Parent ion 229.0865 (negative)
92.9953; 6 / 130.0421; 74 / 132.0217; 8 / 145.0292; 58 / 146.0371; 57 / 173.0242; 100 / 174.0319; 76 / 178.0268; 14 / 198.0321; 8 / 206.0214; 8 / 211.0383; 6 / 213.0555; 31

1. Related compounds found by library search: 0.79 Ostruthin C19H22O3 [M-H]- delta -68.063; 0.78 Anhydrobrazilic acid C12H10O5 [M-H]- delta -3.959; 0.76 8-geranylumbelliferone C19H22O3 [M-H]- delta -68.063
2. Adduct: [M-H]-
3. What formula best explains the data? C14H14O3
4. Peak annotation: 213.0555 C13H9O3-; 198.0321 C12H6O3-; 174.0319 C10H6O3-; 173.0242 C10H5O3-; 146.0371 C9H6O2-; 145.0292 C9H5O2-; 132.0217 C8H4O2-; 130.0421 C9H6O-
5. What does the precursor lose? C4H8 (butene) to 173.0242
6. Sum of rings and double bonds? 8
7. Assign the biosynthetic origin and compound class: Shikimates and Phenylpropanoids > Coumarins
8. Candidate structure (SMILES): CC(C)=CCc1cc2ccc(=O)oc2cc1O
9. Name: Demethylsuberosin
10. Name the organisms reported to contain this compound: Angelica gigas, Brosimum rubescens, among others
11. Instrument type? Orbitrap ID-X
12. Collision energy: NCE 60%
